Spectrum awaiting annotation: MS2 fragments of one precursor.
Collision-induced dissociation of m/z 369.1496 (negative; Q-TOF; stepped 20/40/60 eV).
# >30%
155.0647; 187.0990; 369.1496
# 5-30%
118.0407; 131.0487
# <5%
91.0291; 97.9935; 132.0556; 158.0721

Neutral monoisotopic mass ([M-H]-): 369.1496 + 1.0073 = 370.1569 Da
Taking C18H22N6OS from the 84 candidates at 10 ppm (-1.9 ppm error, RDBE 11).
My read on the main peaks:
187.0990 C10H11N4-, loss of C8H10N2OS
155.0647 C7H11N2S-, loss of C11H10N4O
132.0556 C7H6N3-, loss of C11H15N3OS
118.0407 C6H4N3-, loss of C12H17N3OS
97.9935 C3H2N2S-, loss of C15H19N4O
Structural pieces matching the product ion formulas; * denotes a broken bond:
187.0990 *N1CCN(c2ccc(C#N)cn2)CC1
155.0647 *Nc1ncc(C(C)(C)C)s1
118.0407 *N(*)c1ccc(C#N)cn1
97.9935 *Nc1ncc(*)s1
Formula C18H22N6OS - structure CC(C)(C)c1cnc(NC(=O)N2CCN(c3ccc(C#N)cn3)CC2)s1.
